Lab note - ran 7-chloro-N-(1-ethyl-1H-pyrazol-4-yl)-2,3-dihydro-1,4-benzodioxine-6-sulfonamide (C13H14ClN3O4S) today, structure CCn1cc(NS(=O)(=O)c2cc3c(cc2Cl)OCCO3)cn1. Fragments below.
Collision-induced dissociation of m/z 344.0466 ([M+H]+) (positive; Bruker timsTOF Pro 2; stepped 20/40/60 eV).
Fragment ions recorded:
{"peak_list": [[344.0473,100],[96.0559,45],[110.0715,40],[169.0054,10],[69.0449,7],[140.9740,7],[216.9725,5],[185.0006,3],[201.0657,2]]}
CCS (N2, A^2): 178.1
